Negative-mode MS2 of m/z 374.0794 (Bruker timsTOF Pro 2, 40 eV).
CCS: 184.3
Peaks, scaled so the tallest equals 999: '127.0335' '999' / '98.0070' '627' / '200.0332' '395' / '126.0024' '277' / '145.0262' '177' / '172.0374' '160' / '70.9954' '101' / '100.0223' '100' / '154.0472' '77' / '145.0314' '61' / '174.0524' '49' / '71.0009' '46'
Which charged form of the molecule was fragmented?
[M+HCOO]-
Ion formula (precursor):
C15H15F3N3O3S-
Which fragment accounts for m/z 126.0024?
C5H4NOS-
Proposed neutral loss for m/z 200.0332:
C6H10N2O2S
Chemical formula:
C14H14F3N3OS
Note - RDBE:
8
Proposed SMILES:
Cc1ncsc1CNC(=O)NCc1cccc(C(F)(F)F)c1
